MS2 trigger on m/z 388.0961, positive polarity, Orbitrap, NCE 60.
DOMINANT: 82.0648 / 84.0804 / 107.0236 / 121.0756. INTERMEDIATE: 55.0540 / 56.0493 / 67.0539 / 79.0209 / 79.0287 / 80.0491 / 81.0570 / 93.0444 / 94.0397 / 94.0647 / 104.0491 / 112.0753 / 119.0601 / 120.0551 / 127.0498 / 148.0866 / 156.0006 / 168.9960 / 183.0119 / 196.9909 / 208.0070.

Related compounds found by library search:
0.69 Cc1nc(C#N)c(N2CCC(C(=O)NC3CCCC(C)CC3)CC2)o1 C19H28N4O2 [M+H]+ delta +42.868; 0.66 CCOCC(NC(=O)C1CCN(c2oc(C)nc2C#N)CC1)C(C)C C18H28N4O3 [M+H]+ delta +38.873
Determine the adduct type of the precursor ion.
[M+H]+
Molecular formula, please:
C18H15ClFN5O2
Substructure-indicative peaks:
84.0804 = tetrahydropyridinium (piperidine type)
How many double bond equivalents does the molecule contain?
13
Write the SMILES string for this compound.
Cc1nc(C#N)c(N2CCC(c3nc(-c4ccc(Cl)cc4F)no3)CC2)o1
